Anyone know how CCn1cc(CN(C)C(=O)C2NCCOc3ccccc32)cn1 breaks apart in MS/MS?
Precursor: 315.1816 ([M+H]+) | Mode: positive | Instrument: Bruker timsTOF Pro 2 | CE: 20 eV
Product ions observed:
> 30 %: 109.0770 [C6H9N2+]. 5–30 %: 148.0767 [C9H10NO+]; 81.0459 [C4H5N2+]. ≤ 5 %: 205.0980 [C11H13N2O2+]; 219.1137 [C12H15N2O2+]; 315.1824 [C17H23N4O2+].
Collision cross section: 176.2
